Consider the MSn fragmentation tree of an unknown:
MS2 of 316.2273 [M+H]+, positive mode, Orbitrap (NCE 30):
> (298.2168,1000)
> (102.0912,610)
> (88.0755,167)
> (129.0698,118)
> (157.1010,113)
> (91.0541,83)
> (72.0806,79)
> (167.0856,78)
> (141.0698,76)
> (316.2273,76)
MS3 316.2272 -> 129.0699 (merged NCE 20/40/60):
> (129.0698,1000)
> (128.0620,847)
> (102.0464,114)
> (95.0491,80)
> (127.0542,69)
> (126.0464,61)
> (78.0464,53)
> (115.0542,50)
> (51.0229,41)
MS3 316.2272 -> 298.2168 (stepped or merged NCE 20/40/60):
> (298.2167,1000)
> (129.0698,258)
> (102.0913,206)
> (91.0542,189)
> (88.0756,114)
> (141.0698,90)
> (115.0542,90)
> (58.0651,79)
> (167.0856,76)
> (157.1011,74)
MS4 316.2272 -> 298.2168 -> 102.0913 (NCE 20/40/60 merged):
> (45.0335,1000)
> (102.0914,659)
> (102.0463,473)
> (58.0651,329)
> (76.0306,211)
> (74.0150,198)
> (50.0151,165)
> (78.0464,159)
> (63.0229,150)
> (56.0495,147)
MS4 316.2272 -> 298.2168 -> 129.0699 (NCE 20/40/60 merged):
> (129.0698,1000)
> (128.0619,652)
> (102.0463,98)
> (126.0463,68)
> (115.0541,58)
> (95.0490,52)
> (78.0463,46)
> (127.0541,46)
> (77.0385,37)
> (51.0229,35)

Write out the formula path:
C20H30NO2+ -(C10H21NO2)-> C10H9+
C20H30NO2+ -(H2O)-> C20H28NO+ -(C15H16)-> C5H12NO+
C20H30NO2+ -(H2O)-> C20H28NO+ -(C10H19NO)-> C10H9+
1. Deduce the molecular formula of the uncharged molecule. C20H29NO2
2. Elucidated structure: CCN(CC#CCC(O)(c1ccccc1)C1CCCC1)CCO
3. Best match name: 1-cyclopentyl-5-[ethyl(2-hydroxyethyl)amino]-1-phenylpent-3-yn-1-ol
